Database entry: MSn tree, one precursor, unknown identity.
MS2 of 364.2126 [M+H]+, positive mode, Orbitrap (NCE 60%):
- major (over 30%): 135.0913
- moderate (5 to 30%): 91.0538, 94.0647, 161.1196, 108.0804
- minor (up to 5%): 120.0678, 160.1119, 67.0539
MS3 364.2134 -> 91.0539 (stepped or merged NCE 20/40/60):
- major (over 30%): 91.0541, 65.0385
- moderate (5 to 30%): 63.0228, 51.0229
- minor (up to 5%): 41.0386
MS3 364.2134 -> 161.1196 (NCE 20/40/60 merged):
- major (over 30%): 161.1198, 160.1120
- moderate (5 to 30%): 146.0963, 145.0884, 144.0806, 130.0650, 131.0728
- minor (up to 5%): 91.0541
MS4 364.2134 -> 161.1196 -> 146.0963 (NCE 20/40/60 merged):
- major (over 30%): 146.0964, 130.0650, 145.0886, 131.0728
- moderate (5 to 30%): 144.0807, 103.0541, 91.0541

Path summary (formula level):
C21H26N5O+ -(C14H19N5O)-> C7H7+
{"formula": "C21H25N5O", "smiles": "CCc1c(C(=O)NC2CCCc3nn(C)cc32)cnn1Cc1ccccc1"}
